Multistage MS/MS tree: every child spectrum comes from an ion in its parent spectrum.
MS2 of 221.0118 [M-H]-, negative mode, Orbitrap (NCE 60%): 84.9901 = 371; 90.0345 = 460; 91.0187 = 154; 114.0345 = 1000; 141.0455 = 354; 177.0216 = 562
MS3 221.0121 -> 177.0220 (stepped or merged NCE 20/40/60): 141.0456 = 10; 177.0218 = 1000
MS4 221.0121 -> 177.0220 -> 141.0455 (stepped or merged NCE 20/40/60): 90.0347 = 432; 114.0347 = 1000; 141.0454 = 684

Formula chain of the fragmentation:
C10H6ClN2O2- -(CO2)-> C9H6ClN2- -(ClH)-> C9H5N2-
formula	C10H7ClN2O2
smiles	O=C(O)c1cn[nH]c1-c1cccc(Cl)c1
name	5-(3-chlorophenyl)-1H-pyrazole-4-carboxylic acid
